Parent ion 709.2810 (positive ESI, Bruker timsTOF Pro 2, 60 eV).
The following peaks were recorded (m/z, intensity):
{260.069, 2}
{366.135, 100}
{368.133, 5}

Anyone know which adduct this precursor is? [2M+Na]+
exact_mass_neutral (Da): 343.1451
Composition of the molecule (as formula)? C19H22ClN3O
Which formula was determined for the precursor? C38H44Cl2N6NaO2+
